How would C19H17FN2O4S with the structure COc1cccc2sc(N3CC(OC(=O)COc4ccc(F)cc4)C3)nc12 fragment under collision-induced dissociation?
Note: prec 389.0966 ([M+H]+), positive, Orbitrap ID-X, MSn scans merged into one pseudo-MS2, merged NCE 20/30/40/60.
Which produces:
major, > 30 %: 203.0273 [C10H7N2OS+]	204.0352 [C10H8N2OS+]	219.0588 [C11H11N2OS+]
moderate, 5–30 %: 96.0027	117.0572	148.0214 [C8H6NS+]	175.0324 [C9H7N2S+]	177.0242 [C9H7NOS+]	178.0194 [C8H6N2OS+]	193.0430 [C9H9N2OS+]	237.0693 [C11H13N2O2S+]	389.0962 [C19H18FN2O4S+]
